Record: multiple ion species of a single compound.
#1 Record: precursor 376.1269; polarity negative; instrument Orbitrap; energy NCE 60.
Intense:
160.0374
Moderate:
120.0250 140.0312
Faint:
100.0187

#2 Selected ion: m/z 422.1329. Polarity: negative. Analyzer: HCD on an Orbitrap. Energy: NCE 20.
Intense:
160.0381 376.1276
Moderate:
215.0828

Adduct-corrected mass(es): 377.1342 from 376.1269 as [M-H]-, 377.1347 from 422.1329 as [M+HCOO]-.
FORMULA: C19H18F3N3O2
FRAGMENTS: from the [M+HCOO]- precursor, 376.1276 C19H17F3N3O2-, 215.0828 C12H11N2O2-, 160.0381 C7H5F3N-
SMILES: O=C(NCC1CC(=O)N(c2ccccc2)C1)Nc1ccccc1C(F)(F)F
